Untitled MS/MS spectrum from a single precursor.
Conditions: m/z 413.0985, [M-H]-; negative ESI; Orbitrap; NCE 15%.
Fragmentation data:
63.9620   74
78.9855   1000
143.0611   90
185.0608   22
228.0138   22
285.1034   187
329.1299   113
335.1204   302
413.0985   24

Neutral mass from [M-H]-: 413.0985 + 1.0073 = 414.1058 Da.
5 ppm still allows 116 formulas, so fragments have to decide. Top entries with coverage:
C14H19FN8O2S2 +0.3 ppm, 100%
C18H20F2N2O5S -0.8 ppm, 100%
C15H23N6O2PS2 -0.9 ppm, 100%
C13H21ClF2N6O3S +1.3 ppm, 100%
C21H19FN2O4S +2.0 ppm, 100%
Fragment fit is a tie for C21H19FN2O4S and C14H19FN8O2S2. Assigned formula C21H19FN2O4S (+2.0 ppm, RDBE 13).
Fragment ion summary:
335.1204 C20H16FN2O2-, loss of CH2O2S
285.1034 C19H13N2O-, loss of C2H5FO3S
78.9855 CH3O2S-, loss of C20H15FN2O2
63.9620 O2S-, loss of C21H18FN2O2
For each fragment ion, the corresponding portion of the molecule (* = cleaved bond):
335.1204 *N(CC(=O)Nc1ccc(Oc2ccccc2)cc1)c1ccccc1F
78.9855 *S(C)(=O)=O
With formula C21H19FN2O4S, the structure that explains the spectrum is C(C(=O)Nc1ccc(Oc2ccccc2)cc1)N(c1ccccc1F)S(C)(=O)=O.
